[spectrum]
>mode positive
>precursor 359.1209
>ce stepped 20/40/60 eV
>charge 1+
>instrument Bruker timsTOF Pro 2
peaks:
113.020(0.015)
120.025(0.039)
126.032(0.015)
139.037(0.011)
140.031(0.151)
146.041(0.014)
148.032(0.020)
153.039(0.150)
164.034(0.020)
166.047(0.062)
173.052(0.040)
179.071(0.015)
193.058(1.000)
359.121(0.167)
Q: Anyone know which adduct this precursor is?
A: [M+H]+
Q: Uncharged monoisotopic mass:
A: 358.1129
Q: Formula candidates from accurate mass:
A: C19H16F2N2O3 (+2.0 ppm), C18H21ClF2O3 (-3.1 ppm), C19H19ClF4 (+6.9 ppm), C9H20ClFN8O2S (+9.4 ppm); 100 CHNOPSFCl formulas within 10 ppm
Q: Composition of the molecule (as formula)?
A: C19H16F2N2O3
Q: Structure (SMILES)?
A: Fc1cccc(F)c1-n1ccc(COc2ccc3c(c2)OCCCO3)n1
